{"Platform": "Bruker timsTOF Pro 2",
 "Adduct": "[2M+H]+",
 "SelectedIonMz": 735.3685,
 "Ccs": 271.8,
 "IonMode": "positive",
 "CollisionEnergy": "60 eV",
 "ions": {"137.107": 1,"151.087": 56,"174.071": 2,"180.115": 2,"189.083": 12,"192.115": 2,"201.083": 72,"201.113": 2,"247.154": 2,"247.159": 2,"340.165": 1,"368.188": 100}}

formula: C20H22FN5O
name: 3-[1-(4-fluorophenyl)-1H,4H,5H,6H,7H-imidazo[4,5-c]pyridine-5-carbonyl]-1-methyl-5-(propan-2-yl)-1H-pyrazole
smiles: CC(C)c1cc(C(=O)N2CCc3c(ncn3-c3ccc(F)cc3)C2)nn1C
